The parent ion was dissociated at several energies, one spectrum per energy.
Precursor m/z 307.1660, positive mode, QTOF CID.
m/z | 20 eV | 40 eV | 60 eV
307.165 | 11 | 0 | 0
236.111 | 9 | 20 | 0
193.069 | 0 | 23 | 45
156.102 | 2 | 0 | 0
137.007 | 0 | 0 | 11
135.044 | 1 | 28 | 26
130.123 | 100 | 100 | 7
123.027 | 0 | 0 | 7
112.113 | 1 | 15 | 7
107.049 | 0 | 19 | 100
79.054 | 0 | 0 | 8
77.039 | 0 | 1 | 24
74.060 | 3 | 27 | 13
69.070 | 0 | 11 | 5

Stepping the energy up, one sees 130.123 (C7H16NO+) lose its lead to 107.049 (C7H7O+).
{"adduct": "[M+H]+", "formula": "C16H22N2O4", "smiles": "CCCC1CN(C(=O)NCc2ccc(C(=O)O)cc2)CCO1"}
